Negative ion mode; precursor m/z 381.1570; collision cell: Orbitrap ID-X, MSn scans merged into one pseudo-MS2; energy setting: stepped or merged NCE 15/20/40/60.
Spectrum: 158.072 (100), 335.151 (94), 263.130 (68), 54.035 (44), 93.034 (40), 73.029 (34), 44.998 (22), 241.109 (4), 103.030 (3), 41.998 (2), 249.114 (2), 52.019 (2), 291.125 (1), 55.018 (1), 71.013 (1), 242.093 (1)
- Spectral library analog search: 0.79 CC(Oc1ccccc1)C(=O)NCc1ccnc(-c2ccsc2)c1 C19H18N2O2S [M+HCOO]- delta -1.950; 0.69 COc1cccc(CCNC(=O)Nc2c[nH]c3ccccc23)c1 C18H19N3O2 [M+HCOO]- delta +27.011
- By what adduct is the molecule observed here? [M+HCOO]-
- Determine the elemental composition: C19H20N4O2
- What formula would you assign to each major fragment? 335.151 C19H19N4O2-; 263.130 C16H15N4-; 158.072 C9H8N3-
- Which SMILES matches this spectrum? CC(Oc1ccccc1)C(=O)NCc1cc(-c2ccncc2)nn1C
